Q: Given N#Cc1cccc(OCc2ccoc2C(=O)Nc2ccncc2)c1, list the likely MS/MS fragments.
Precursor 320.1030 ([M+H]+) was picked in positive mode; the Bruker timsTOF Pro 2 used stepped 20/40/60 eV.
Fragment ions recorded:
81.0346	76
96.0455	191
121.0402	602
145.0768	92
173.0721	239
201.0667	663
202.0746	947
320.1038	999
